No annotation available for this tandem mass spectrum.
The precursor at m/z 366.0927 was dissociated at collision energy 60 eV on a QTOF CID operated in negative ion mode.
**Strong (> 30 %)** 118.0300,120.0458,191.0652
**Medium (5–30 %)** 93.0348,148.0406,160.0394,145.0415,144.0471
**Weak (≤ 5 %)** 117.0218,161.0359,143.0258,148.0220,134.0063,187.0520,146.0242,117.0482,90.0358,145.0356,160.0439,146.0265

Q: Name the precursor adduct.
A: [M-H]-
Q: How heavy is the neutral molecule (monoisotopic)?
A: 367.0991
Q: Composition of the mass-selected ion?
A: C19H16N3O3S-
Q: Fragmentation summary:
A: 191.0652 C10H11N2S-, 120.0458 C7H6NO-, 118.0300 C7H4NO-
Q: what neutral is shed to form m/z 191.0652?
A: C9H5NO3
Q: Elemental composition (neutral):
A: C19H17N3O3S
Q: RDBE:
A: 13
Q: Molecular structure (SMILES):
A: O=C1COc2ccc(C(=O)NCCCc3nc4ccccc4s3)cc2N1
